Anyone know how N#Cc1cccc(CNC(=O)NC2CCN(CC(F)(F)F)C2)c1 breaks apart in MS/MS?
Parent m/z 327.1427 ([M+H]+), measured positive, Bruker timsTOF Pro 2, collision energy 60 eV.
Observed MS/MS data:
83.010	32.4 = C2H2F3+
89.039	12.7 = C7H5+
92.031	4.8 = C3H4F2N+
110.021	100.0 = C3H3F3N+
112.037	7.3 = C3H5F3N+
116.050	34.3 = C8H6N+
150.053	6.7 = C6H7F3N+
152.069	46.4 = C6H9F3N+
